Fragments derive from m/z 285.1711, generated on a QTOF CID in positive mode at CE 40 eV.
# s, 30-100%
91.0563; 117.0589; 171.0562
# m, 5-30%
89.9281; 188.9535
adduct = [M+H]+
precursor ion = C16H21N4O+
formula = C16H20N4O
smiles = NCC1CCC(NC(=O)c2ccnn2-c2ccccc2)C1
name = N-[3-(aminomethyl)cyclopentyl]-1-phenyl-1H-pyrazole-5-carboxamide
